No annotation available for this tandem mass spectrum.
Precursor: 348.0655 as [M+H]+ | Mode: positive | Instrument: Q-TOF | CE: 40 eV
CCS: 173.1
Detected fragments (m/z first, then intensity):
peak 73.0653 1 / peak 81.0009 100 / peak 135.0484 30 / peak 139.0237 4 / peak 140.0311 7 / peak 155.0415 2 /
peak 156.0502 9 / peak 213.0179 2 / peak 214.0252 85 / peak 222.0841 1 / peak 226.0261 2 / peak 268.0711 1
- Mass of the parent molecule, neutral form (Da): 347.0574
- Fragment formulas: 214.0252 C8H6F2N3S+; 139.0237 C4H11OS2+; 135.0484 C5H11O2S+; 81.0009 CH5O2S+
- Propose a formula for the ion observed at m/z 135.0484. C5H11O2S+
- What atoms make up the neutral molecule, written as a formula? C13H15F2N3O2S2
- Equivalents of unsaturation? 7
- 2D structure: CC(CSc1n[nH]c(-c2cc(F)cc(F)c2)n1)CS(C)(=O)=O
